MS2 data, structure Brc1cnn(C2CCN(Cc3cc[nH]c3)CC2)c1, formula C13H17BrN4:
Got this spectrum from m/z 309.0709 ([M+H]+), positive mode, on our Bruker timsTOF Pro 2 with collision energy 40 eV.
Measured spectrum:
80.0500	100	C5H6N+
84.0815	36	C5H10N+
230.0291	17	C8H13BrN3+
